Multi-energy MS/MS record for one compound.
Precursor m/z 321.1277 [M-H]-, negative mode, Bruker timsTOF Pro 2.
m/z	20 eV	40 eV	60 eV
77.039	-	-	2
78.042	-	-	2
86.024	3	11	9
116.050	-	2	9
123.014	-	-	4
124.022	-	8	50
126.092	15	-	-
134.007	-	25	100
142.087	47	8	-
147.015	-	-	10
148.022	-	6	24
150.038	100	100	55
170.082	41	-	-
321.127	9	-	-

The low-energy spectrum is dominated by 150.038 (C8H8NS-), the high-energy spectrum by 134.007 (C7H4NS-).
Q: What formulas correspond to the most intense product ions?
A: 170.082 C8H12NO3-, 150.038 C8H8NS-, 148.022 C8H6NS-, 147.015 C8H5NS-, 142.087 C7H12NO2-, 134.007 C7H4NS-, 126.092 C7H12NO-, 124.022 C6H6NS-
Q: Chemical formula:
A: C16H22N2O3S
Q: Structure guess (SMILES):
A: CCC(C)N(CC(=O)O)CC(=O)N1CCSc2ccccc21
Q: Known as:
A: 2-[(butan-2-yl)[2-(3,4-dihydro-2H-1,4-benzothiazin-4-yl)-2-oxoethyl]amino]acetic acid
